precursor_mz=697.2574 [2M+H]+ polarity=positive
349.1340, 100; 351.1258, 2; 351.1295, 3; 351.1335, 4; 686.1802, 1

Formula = C16H20N4O3S
Instrument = Bruker timsTOF Pro 2
Collision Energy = 20 eV
Ccs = 241.4
